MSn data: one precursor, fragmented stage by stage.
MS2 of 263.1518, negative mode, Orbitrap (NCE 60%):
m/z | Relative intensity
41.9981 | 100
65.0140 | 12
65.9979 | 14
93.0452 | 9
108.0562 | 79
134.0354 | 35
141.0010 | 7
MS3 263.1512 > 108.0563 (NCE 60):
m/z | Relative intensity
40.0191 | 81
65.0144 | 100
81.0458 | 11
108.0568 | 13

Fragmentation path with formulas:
C13H19N4O2- -(C8H13NO2)-> C5H6N3-
Q: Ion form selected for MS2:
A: [M-H]-
Q: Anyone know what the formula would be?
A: C13H20N4O2
Q: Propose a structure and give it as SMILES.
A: COC1(C)CCCN(C(=O)Nc2ccnnc2C)C1
Q: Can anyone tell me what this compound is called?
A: 3-methoxy-3-methyl-N-(3-methylpyridazin-4-yl)piperidine-1-carboxamide
